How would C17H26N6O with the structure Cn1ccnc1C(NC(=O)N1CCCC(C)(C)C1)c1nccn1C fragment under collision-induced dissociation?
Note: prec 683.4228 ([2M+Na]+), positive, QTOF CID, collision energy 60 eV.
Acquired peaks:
moz <- c(175.0987, 240.0860, 271.1535, 353.2067)
intensity <- c(43, 100, 8, 51)
label <- c("C9H11N4+", "C10H11N5NaO+", "C13H20N4NaO+", "C17H26N6NaO+")
